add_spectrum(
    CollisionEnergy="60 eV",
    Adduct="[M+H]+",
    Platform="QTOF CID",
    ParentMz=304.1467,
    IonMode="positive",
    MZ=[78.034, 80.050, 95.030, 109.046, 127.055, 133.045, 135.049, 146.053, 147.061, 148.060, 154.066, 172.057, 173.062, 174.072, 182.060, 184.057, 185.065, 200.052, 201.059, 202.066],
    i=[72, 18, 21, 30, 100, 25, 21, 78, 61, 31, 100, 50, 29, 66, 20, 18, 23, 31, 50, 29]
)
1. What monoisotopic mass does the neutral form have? 303.1383
2. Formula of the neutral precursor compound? C16H18FN3O2
3. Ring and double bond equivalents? 9
4. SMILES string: c1c(F)cccc1Oc1ncccc1CNC(=O)NC(C)C
5. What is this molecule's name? 1-{[2-(3-fluorophenoxy)pyridin-3-yl]methyl}-3-(propan-2-yl)urea
